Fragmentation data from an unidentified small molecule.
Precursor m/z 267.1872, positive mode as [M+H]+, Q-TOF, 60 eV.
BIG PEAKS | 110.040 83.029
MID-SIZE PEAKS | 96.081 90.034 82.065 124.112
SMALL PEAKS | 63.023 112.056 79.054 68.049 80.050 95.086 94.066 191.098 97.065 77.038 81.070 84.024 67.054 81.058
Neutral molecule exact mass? 266.1794
Report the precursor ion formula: C15H24FN2O+
Fragmentation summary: 124.112 C8H14N+, 112.056 C6H7FN+, 110.040 C6H5FN+, 96.081 C6H10N+, 90.034 C6H4N+, 82.065 C5H8N+, 79.054 C6H7+, 63.023 C5H3+
Assignment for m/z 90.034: C6H4N+
Single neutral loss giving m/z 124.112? C7H10FNO
Which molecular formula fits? C15H23FN2O
Double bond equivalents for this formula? 5
What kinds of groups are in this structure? alcohol; tertiary amine; pyridine; piperidine; aryl fluoride
Deduced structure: CC(C)C1(CO)CCCN(Cc2cncc(F)c2)C1
